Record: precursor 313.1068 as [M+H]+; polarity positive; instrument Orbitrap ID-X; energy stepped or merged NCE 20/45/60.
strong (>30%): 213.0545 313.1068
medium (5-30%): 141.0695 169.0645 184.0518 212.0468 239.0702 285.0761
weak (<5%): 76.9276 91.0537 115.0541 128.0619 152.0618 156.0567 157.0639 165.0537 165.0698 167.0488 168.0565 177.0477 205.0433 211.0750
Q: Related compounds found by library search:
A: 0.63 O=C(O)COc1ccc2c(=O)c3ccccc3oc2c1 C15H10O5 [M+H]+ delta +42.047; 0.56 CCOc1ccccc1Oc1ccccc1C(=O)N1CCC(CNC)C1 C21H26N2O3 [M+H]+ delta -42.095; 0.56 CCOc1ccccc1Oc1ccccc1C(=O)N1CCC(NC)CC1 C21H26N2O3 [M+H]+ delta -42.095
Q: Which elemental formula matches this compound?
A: C18H16O5
Q: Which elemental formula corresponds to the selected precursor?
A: C18H17O5+
Q: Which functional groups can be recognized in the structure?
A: ester, benzene ring
Q: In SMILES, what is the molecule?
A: CCOC(=O)C(C)Oc1ccc2c(c1)oc(=O)c1ccccc12
